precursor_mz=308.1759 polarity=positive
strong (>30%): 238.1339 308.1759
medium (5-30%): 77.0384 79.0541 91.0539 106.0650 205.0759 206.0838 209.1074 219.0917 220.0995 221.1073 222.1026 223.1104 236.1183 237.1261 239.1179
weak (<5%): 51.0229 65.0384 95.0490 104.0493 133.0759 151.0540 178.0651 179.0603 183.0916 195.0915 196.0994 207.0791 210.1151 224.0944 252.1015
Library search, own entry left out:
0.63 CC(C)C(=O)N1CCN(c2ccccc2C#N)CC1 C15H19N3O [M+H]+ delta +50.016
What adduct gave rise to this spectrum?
[M+H]+
Anyone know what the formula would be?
C19H21N3O
Elemental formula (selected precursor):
C19H22N3O+
Assign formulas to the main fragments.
238.1339 C15H16N3+; 221.1073 C15H13N2+; 106.0650 C7H8N+
Anyone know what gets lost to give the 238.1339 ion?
C4H6O
Give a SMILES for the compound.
Cc1ccc2nc(-c3ccc(C)c(NC(=O)CCC)c3)[nH]c2c1
So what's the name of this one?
N-[2-METHYL-5-(6-METHYL-1H-1,3-BENZODIAZOL-2-YL)PHENYL]BUTANAMIDE
Instrument:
Orbitrap ID-X, MSn scans merged into one pseudo-MS2
Which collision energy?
NCE 20/40/60 merged
